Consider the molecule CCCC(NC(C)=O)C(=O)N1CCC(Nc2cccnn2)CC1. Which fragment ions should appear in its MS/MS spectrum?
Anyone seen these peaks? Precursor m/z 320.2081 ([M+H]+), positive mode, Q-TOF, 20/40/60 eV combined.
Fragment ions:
72.081 | 246 C4H10N+
82.065 | 61 C5H8N+
84.081 | 207 C5H10N+
96.056 | 314 C4H6N3+
98.072 | 20
114.092 | 96 C6H12NO+
142.087 | 32 C7H12NO2+
162.103 | 69 C9H12N3+
179.130 | 999 C9H15N4+
320.208 | 555 C16H26N5O2+
Collision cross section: 173.6
